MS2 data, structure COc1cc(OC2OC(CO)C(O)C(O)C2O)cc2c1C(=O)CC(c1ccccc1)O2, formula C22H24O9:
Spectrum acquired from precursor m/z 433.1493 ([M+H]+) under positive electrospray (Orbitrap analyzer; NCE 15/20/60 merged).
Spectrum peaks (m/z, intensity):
# +++ (above 30% of base peak)
271.0965 [C16H15O4+]	167.0338 [C8H7O4+]
# ++ (5-30%)
131.0491 [C9H7O+]
# + (below 5%)
103.0541 [C8H7+]
